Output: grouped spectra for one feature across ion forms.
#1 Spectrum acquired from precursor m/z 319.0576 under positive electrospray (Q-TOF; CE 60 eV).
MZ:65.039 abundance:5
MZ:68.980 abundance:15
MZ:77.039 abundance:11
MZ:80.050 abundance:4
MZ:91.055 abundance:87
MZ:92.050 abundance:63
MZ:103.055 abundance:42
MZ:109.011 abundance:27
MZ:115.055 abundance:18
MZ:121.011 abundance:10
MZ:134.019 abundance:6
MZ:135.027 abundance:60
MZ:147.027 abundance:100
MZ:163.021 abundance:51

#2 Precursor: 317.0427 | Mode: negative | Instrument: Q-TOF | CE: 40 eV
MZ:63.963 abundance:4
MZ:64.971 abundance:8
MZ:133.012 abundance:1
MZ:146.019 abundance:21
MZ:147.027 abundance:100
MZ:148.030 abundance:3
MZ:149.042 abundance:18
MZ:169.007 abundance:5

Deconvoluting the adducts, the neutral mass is 318.0503 from 319.0576 as [M+H]+, 318.0500 from 317.0427 as [M-H]-.
{"formula": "C15H14N2O2S2", "fragments": "from the [M+H]+ precursor, 147.027 C9H7S+; 135.027 C8H7S+; 134.019 C8H6S+; 92.050 C6H6N+; 77.039 C6H5+", "name": "2-methyl-N-[(pyridin-2-yl)methyl]-1-benzothiophene-3-sulfonamide", "smiles": "Cc1sc2ccccc2c1S(=O)(=O)NCc1ccccn1"}
